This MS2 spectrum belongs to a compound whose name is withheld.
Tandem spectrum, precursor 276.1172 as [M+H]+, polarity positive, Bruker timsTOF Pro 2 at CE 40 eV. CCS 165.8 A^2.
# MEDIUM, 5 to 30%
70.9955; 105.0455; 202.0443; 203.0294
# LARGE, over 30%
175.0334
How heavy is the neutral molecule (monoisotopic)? 275.1092. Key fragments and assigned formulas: 202.0443 C10H8N3S+; 175.0334 C9H7N2S+. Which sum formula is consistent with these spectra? C14H17N3OS. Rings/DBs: 8. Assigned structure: CC(C)CNC(=O)Cc1csc(-c2ccccn2)n1.
